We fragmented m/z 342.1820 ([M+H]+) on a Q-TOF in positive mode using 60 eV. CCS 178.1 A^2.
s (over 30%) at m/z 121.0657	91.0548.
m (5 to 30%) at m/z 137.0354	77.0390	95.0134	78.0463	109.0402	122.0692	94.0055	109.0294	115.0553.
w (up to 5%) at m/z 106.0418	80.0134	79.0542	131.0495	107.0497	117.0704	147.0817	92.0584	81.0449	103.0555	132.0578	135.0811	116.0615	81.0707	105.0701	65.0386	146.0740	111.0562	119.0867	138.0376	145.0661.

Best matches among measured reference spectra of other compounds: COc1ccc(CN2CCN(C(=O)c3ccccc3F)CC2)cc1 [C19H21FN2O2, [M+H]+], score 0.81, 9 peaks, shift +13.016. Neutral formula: C19H23N3O3. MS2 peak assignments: 137.0354 C6H5N2O2+, 121.0657 C8H9O+, 91.0548 C7H7+. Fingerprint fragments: 91.0548 = benzyl/tropylium; 77.0390 = phenyl. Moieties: amide; methoxy; benzene ring. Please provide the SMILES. COc1ccc(C2CCCCCN2C(=O)c2ccc(=O)n(C)n2)cc1.
